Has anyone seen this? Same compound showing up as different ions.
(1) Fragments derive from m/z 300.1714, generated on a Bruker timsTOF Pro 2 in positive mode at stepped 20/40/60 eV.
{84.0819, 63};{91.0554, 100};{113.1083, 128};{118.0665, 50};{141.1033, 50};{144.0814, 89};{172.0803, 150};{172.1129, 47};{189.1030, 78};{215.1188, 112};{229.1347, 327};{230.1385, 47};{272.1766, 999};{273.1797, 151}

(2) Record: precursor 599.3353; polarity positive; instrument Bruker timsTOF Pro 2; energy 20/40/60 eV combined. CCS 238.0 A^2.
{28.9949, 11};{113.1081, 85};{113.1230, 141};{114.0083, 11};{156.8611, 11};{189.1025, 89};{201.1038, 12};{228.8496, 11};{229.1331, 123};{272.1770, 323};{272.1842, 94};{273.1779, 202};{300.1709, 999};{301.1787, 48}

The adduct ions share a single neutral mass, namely 299.1641 from 300.1714 as [M+H]+; 299.1640 from 599.3353 as [2M+H]+.
What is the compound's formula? C17H21N3O2
What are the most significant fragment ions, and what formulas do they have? from the [2M+H]+ precursor, 300.1709 C17H22N3O2+, 272.1770 C16H22N3O+, 229.1331 C14H17N2O+, 189.1025 C11H13N2O+, 113.1081 C6H13N2+
Assigned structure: CCC1C(=O)NCCN1Cc1cc(-c2ccc(C)cc2)no1
Name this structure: 3-ethyl-4-{[3-(4-methylphenyl)-1,2-oxazol-5-yl]methyl}piperazin-2-one
